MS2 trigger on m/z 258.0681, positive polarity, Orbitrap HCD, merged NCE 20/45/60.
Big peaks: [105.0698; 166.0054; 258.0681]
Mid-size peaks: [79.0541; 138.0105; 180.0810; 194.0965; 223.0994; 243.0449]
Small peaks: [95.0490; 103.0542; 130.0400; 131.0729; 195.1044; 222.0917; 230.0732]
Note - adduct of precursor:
[M+H]+
Mass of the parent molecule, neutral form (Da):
257.0607
Write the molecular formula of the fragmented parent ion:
C15H13ClNO+
What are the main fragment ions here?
243.0449 C14H10ClNO+; 223.0994 C15H13NO+; 194.0965 C14H12N+; 180.0810 C13H10N+; 166.0054 C8H5ClNO+; 138.0105 C7H5ClN+; 103.0542 C8H7+; 79.0541 C6H7+
Formula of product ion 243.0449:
C14H10ClNO+
Mass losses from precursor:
CH3 (a methyl radical) to 243.0449, Cl (a chlorine radical) to 223.0994
Formula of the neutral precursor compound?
C15H12ClNO
What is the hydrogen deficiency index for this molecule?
10
Detected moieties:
benzene ring; aryl chloride
Give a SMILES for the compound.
Cc1ccc(C2=Nc3ccc(Cl)cc3OC2)cc1
